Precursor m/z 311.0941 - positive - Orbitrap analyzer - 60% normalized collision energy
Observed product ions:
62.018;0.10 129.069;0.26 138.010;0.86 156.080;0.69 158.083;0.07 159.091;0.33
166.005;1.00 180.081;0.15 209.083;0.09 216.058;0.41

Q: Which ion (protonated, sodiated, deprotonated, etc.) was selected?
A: [M+H]+
Q: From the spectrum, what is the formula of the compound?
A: C18H15ClN2O
Q: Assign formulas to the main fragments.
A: 216.058 C13H11ClN+; 180.081 C13H10N+; 166.005 C8H5ClNO+; 156.080 C11H10N+; 138.010 C7H5ClN+
Q: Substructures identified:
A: amide; benzene ring; aryl chloride
Q: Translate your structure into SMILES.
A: O=C(Nc1ccccc1Cl)C(c1ccccc1)n1cccc1
